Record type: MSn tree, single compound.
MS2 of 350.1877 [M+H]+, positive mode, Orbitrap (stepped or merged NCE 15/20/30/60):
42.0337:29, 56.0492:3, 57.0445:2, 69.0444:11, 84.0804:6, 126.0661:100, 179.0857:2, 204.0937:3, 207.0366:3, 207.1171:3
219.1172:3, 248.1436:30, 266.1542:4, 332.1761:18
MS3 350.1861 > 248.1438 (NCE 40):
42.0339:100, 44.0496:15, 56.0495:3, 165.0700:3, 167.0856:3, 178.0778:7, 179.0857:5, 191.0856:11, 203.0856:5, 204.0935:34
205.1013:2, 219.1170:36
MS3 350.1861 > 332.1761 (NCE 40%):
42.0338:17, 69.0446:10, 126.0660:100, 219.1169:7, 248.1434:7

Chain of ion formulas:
C21H24N3O2+ -(C3H6N2O2)-> C18H18N+
C21H24N3O2+ -(H2O)-> C21H22N3O+
Suggest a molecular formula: C21H23N3O2
Structure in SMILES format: Cc1noc(CN2CCC(O)(c3ccc(-c4ccccc4)cc3)CC2)n1
